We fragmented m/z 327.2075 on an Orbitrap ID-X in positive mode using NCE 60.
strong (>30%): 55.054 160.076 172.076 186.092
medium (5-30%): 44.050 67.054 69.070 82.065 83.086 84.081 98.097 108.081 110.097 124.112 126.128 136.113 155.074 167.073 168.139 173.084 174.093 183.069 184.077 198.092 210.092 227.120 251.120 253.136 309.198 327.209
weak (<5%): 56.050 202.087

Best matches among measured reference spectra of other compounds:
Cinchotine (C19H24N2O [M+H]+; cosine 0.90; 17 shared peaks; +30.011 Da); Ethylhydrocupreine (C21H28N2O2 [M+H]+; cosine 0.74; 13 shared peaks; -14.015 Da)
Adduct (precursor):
[M+H]+
Possible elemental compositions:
C20H26N2O2 (+2.4 ppm), C10H27FN8OS (-3.2 ppm), C17H30ClF3 (+4.3 ppm); 14 CHNOPSFCl formulas within 5 ppm
Provide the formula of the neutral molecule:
C20H26N2O2
Superclass/class:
Alkaloids and derivatives > Cinchona alkaloids
Biosynthetic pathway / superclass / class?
Alkaloids > Tryptophan alkaloids
What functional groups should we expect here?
alcohol; methoxy; tertiary amine; benzene ring; pyridine; piperidine
Proper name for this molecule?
Hydroquinine
Elucidated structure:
CCC1CN2CCC1CC2C(O)c1ccnc2ccc(OC)cc12
Usual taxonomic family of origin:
Rubiaceae
